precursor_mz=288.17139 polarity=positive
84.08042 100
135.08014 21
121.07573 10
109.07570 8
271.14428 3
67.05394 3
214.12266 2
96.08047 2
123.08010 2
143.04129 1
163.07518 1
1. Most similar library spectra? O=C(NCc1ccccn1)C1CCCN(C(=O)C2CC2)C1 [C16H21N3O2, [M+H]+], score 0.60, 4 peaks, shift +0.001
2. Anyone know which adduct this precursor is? [M+H]+
3. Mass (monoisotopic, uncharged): 287.1634
4. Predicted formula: C16H21N3O2
5. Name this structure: 1-{5-[(2,5-dimethylphenoxy)methyl]-1,2,4-oxadiazol-3-yl}cyclopentan-1-amine
6. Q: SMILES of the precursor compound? Cc1ccc(C)c(OCc2nc(C3(N)CCCC3)no2)c1
7. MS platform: Orbitrap ID-X
8. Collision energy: NCE 20%
